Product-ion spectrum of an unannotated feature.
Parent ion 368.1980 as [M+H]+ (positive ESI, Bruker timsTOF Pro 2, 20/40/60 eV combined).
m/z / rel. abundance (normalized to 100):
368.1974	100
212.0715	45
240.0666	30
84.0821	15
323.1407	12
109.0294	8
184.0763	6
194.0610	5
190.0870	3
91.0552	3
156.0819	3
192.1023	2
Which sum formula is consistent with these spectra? C21H25N3O3. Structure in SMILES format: CCNC1CCCN(C(=O)c2occc2CN2C(=O)Cc3ccccc32)C1. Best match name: 1-({2-[3-(ethylamino)piperidine-1-carbonyl]furan-3-yl}methyl)-2,3-dihydro-1H-indol-2-one.
